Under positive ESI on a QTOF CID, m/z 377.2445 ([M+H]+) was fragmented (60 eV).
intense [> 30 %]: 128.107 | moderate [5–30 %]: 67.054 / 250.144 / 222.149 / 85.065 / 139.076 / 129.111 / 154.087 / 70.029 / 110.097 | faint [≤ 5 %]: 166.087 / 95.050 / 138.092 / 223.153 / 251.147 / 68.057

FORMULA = C21H32N2O4
FRAGMENTS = 250.144 C14H20NO3+, 128.107 C7H14NO+, 67.054 C5H7+
GROUPS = amide; morpholine
SMILES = O=C(C1CCC(C(=O)N2CCOC3CCCC32)C1)N1CCOC2CCCC21
